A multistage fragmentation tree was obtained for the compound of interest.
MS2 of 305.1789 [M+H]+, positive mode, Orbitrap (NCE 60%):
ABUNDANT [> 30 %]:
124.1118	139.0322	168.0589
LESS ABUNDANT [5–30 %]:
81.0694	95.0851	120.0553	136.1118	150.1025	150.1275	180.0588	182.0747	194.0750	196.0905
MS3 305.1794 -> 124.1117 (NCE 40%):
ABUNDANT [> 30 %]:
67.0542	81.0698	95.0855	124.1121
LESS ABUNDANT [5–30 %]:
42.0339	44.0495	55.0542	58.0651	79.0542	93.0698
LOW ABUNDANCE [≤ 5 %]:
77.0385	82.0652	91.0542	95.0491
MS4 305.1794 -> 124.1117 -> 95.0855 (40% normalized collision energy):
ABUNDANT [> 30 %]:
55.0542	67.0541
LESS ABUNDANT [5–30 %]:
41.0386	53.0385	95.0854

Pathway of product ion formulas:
C16H25N4S+ -(C8H11N3S)-> C8H14N+ -(CH3N)-> C7H11+
MolecularFormula: C16H24N4S
SMILES: CSc1nc(C)cc(N2CC(N3CC4CCCC4C3)C2)n1
